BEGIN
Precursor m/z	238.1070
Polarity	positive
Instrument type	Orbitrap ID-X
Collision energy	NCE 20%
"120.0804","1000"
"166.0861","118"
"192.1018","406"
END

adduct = [M+H]+
candidate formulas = C10H17F2NOS (-0.7 ppm), C12H15NO4 (-1.6 ppm), C7H16ClN5O2 (+2.0 ppm), C6H16N5O3P (+2.7 ppm), C13H16FNS (+4.1 ppm)
formula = C12H15NO4
fragments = 192.1018 C11H14NO2+, 166.0861 C9H12NO2+, 120.0804 C8H10N+
diagnostic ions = 120.0804 = phenylalanine immonium
class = Organic acids and derivatives / Carboxylic acids and derivatives
np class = Amino acids and Peptides / Small peptides
smiles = CC(O)C(=O)NC(Cc1ccccc1)C(=O)O
name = N-lactoyl-phenylalanine
